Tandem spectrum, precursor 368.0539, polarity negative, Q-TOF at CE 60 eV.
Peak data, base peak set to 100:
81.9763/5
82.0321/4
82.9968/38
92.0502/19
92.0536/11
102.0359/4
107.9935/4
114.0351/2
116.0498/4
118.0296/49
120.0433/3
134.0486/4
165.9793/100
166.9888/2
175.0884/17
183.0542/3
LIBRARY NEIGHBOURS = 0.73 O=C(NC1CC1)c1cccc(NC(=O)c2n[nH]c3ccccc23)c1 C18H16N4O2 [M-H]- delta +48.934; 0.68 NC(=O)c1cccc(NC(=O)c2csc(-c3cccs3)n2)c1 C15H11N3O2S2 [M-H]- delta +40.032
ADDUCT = [M-H]-
NEUTRAL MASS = 369.0606
FORMULA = C18H15N3O2S2
RDBE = 13
SMILES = O=C(NC1CC1)c1cccc(NC(=O)c2csc(-c3cccs3)n2)c1
